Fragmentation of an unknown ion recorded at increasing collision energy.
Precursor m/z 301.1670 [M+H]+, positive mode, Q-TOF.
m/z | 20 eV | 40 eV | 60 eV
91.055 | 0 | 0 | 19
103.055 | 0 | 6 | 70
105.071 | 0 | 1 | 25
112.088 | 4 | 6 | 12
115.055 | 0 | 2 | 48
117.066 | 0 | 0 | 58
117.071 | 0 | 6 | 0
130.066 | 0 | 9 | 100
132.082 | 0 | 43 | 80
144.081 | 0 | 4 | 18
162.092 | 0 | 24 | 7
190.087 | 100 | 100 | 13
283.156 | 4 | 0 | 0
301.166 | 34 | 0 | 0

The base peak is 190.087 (C11H12NO2+) when the collision energy is low and 130.066 (C9H8N+) when it is high.
1. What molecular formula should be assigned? C16H20N4O2
2. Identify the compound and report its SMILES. CCc1nnc(CN2Cc3ccccc3C(C(=O)O)C2)n1C
